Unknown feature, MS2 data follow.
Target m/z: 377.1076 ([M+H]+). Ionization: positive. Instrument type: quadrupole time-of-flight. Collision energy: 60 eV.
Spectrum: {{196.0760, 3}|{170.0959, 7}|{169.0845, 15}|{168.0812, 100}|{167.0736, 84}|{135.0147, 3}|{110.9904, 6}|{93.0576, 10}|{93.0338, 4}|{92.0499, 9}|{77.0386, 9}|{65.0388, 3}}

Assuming [M+H]+, what neutral mass results? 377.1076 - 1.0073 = 376.1003 Da.
10 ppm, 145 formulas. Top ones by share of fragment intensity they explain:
C15H19F3N4S2 0.0 ppm, 100%
C13H16N10S2 +0.6 ppm, 100%
C20H16N4O2S +2.5 ppm, 100%
On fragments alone C20H16N4O2S and C13H16N10S2 are a draw. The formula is C20H16N4O2S (+2.5 ppm, RDBE 15).
Explained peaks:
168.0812 C12H10N+, loss of C8H7N3O2S
167.0736 C12H9N+, loss of C8H8N3O2S
93.0576 C6H7N+, loss of C14H10N3O2S
92.0499 C6H6N+, loss of C14H11N3O2S
77.0386 C6H5+, loss of C14H12N4O2S; phenyl
Hence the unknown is O=C(NCc1noc(-c2cccs2)n1)N(c1ccccc1)c1ccccc1, corresponding to C20H16N4O2S.
